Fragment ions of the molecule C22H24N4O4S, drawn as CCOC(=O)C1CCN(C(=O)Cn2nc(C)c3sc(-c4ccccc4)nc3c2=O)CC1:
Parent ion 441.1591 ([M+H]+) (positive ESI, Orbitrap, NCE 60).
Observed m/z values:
112.076   4 C6H10NO+; 121.011   7; 158.118   4 C8H16NO2+; 200.041   4; 228.036   18; 228.060   7 C12H10N3S+; 229.044   20; 256.055   100 C13H10N3OS+
